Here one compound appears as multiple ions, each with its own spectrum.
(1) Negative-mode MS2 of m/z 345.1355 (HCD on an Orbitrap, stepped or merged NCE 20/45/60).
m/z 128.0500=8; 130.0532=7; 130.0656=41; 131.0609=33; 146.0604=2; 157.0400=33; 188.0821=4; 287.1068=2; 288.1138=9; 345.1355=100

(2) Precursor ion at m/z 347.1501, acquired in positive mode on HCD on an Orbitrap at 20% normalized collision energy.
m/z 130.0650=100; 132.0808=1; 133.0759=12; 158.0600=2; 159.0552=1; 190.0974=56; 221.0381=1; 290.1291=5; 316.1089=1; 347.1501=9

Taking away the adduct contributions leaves 346.1428 from 345.1355 as [M-H]-; 346.1428 from 347.1501 as [M+H]+.
1. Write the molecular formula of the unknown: C20H18N4O2
2. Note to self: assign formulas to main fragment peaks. from the [M+H]+ precursor, 290.1291 C18H16N3O+; 190.0974 C10H12N3O+; 133.0759 C8H9N2+; 130.0650 C9H8N+
3. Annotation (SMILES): CNC(=O)c1cc2cc(NC(=O)Cc3c[nH]c4ccccc34)ccc2[nH]1
